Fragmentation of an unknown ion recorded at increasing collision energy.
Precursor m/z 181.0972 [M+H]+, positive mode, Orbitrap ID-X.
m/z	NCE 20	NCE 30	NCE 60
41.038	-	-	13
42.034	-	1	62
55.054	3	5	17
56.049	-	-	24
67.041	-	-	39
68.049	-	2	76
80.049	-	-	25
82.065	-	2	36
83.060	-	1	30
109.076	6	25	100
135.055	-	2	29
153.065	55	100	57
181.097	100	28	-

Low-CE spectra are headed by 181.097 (C9H13N2O2+); high-CE spectra are headed by 109.076 (C6H9N2+).
Give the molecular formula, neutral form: C9H12N2O2
Tentative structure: C1CC(c2c(C(=O)O)cnn2C)C1
